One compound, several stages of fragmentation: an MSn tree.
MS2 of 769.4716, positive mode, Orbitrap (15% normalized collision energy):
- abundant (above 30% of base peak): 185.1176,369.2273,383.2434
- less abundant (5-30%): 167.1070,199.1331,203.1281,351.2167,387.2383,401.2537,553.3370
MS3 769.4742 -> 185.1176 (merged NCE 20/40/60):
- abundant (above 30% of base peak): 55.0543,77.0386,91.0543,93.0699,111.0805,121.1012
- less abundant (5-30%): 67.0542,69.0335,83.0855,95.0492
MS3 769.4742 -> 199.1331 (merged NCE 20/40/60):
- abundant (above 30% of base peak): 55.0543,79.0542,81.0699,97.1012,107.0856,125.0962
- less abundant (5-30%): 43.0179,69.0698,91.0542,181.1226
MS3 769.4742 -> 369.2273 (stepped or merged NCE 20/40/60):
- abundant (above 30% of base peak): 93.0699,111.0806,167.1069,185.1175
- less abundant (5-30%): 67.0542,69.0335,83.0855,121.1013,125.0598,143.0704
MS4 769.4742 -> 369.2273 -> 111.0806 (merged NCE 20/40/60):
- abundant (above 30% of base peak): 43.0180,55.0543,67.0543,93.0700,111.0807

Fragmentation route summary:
C41H69O13+ -(C31H52O10)-> C10H17O3+
C41H69O13+ -(C30H50O10)-> C11H19O3+
C41H69O13+ -(C21H36O7)-> C20H33O6+ -(C13H22O5)-> C7H11O+
ADDUCT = [M+H]+
FORMULA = C41H68O13
SMILES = C1(CC(C)OC(=O)C(C)C2CCC(CC(C)OC(=O)C(C)C3CCC(CC(C)OC(=O)C(C)C4CCC(CC(O)CC)O4)O3)O2)CCC(C(C)C(=O)O)O1
